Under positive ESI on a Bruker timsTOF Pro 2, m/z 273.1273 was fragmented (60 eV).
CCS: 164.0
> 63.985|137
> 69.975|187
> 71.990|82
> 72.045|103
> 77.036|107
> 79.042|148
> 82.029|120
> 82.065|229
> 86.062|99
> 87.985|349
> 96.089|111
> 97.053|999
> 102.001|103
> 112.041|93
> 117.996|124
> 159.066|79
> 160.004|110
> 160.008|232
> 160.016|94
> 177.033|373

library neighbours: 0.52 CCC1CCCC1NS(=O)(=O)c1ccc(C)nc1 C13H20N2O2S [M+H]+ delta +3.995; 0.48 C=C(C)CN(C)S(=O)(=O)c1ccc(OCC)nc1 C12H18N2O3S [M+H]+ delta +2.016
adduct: [M+H]+
formula: C12H20N2O3S
groups: sulfonamide
name: 3,5-dimethyl-N-(4-methylcyclohexyl)-1,2-oxazole-4-sulfonamide
smiles: Cc1noc(C)c1S(=O)(=O)NC1CCC(C)CC1
